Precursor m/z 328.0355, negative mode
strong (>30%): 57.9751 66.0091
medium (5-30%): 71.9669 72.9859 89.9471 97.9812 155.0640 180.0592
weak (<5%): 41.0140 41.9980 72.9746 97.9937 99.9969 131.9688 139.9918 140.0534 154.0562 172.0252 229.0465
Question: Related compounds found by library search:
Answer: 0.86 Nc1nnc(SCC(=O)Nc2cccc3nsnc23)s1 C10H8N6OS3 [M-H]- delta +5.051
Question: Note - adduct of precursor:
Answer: [M-H]-
Question: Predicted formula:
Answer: C11H15N5OS3
Question: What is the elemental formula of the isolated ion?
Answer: C11H14N5OS3-
Question: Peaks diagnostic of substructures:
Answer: 41.9980 = cyanate
Question: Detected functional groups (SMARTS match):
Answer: amide, thioether, thiazole
Question: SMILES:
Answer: CC(C)(C)c1csc(NC(=O)CSc2nnc(N)s2)n1
Question: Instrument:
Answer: Orbitrap ID-X
Question: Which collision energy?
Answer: 60% (normalized)
